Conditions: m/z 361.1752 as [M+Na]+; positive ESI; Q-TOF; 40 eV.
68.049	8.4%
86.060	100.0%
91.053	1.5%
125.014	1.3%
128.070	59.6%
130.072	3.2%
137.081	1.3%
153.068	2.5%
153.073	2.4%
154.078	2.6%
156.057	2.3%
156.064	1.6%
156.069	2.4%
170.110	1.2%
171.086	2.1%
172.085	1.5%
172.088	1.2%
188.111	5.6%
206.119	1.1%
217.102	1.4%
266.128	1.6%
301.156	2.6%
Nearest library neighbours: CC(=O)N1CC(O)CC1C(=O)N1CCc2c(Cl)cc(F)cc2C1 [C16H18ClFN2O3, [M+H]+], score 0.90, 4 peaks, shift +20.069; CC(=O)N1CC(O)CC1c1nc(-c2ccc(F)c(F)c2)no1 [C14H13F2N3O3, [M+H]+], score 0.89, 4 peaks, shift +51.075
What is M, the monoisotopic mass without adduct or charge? 338.1855
Formula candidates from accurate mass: C18H22N6O (+1.4 ppm), C17H26F4O2 (-2.7 ppm), C13H22F4N6 (+5.2 ppm), C13H28FN4O3P (-6.9 ppm), C11H27N6O4P (+8.4 ppm); 37 CHNOPSFCl formulas within 10 ppm
What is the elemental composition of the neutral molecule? C18H22N6O
Parent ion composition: C18H22N6NaO+
Assigned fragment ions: 86.060 C4H8NO+; 68.049 C4H6N+
What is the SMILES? CCc1nc2n(n1)CCCC2NC(=O)NC(C)c1cccc(C#N)c1
